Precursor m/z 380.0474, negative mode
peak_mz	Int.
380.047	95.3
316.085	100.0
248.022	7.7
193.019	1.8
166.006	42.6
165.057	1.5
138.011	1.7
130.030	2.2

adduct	[M-H]-
candidate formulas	C16H16ClN3O4S (-0.9 ppm), C18H12F4NO2P (+1.3 ppm), C9H13ClF5N7S (-4.0 ppm); 165 CHNOPSFCl formulas within 10 ppm
formula	C16H16ClN3O4S
fragments	316.085 C16H15ClN3O2-; 248.022 C11H7ClN3O2-
groups	amide, sulfone, benzene ring, pyrazole, aryl chloride
smiles	n1(-c2cccc(Cl)c2)cc(O)c(C(=O)N2CC(C3CS(=O)(=O)C3)C2)n1
instrument	Bruker timsTOF Pro 2
collision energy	20 eV
ccs	214.2
